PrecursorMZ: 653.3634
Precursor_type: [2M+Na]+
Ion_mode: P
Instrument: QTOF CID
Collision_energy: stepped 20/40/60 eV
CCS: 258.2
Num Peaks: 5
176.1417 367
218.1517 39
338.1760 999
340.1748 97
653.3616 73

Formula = C16H29NO3S
Fragments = 338.1760 C16H29NNaO3S+; 218.1517 C12H21NNaO+; 176.1417 C10H19NNa+
Smiles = C1CCC(N(C(=O)CS(=O)(=O)C(C)(C)C)C2CCCC2)C1
